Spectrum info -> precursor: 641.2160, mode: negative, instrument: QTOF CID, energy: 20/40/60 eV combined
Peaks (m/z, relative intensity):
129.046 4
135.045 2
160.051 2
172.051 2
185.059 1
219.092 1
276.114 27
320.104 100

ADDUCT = [2M-H]-
NEUTRAL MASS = 321.1113
FORMULA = C18H15N3O3
FRAGMENTS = 320.104 C18H14N3O3-; 276.114 C17H14N3O-; 129.046 C8H5N2-
SMILES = O=C(O)c1ccc(CCNC(=O)c2ccc3nccnc3c2)cc1
